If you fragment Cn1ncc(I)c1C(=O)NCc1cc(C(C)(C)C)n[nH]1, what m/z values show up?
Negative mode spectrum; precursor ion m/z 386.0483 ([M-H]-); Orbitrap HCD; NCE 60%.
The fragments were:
41.9980 : 100; 123.0918 : 3; 126.9040 : 44; 179.9303 : 13
